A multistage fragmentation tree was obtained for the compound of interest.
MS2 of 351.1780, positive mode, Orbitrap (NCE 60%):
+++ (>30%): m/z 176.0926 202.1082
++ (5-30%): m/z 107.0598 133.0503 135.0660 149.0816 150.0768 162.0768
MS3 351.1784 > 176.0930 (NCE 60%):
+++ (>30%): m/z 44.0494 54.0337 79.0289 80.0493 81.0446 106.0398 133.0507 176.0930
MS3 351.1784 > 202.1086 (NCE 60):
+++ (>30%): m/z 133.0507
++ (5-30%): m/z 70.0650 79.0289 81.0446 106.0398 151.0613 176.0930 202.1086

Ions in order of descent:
C16H19N10+ -(C8H9N5)-> C8H10N5+
C16H19N10+ -(C6H7N5)-> C10H12N5+
Adduct: [M+H]+
Formula: C16H18N10
Smiles: Cc1nnc2ccc(N3CCN(c4ncnc5c4ncn5C)CC3)nn12
